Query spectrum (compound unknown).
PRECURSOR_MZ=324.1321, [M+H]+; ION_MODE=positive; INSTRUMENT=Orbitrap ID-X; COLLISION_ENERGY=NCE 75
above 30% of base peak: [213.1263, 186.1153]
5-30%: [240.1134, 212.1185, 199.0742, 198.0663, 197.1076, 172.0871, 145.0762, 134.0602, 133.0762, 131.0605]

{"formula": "C16H16F3N3O", "smiles": "O=C(CC(F)(F)F)Nc1cccc(-c2cn3c(n2)CCCC3)c1"}
